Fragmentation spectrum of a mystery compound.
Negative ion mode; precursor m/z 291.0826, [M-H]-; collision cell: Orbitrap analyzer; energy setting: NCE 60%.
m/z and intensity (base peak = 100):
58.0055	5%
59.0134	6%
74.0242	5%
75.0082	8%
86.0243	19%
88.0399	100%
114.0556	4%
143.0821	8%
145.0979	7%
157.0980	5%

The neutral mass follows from [M-H]- as 291.0826 + 1.0073 = 292.0899 Da.
Formula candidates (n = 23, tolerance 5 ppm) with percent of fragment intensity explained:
C11H17FN2O4S +2.0 ppm, 100%
C8H18F2N2O5S -2.0 ppm, 100%
C10H16N2O8 -2.7 ppm, 100%
C7H16F3N4O3P -4.6 ppm, 100%
Parsimony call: C10H16N2O8 (-2.7 ppm, RDBE 4) beats C11H17FN2O4S, which covers the fragments equally but needs more heteroatom kinds.
Taking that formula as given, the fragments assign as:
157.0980 C7H13N2O2-, loss of C3H2O6
145.0979 C6H13N2O2-, loss of C4H2O6
143.0821 C6H11N2O2-, loss of C4H4O6
114.0556 C5H8NO2-, loss of C5H7NO6
88.0399 C3H6NO2-, loss of C7H9NO6
86.0243 C3H4NO2-, loss of C7H11NO6
74.0242 C2H4NO2-, loss of C8H11NO6; glycinate
59.0134 C2H3O2-, loss of C8H12N2O6; acetate or sugar cross-ring ion
58.0055 C2H2O2-, loss of C8H13N2O6
Organism(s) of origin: Perilla frutescens, Microcystis aeruginosa
Confirmed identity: EDTA, C10H16N2O8, O=C(O)CN(CCN(CC(=O)O)CC(=O)O)CC(=O)O
Be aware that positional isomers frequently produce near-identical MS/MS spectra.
